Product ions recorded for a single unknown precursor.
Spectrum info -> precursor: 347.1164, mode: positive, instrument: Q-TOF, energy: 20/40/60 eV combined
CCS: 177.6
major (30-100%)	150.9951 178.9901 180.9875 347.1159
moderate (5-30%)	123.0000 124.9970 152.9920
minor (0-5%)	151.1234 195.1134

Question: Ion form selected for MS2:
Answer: [M+H]+
Question: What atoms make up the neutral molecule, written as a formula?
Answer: C18H19ClN2O3
Question: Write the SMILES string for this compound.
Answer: O=C(c1ccc(Cl)c2occc12)N1CCCC(N2CCCC2=O)C1
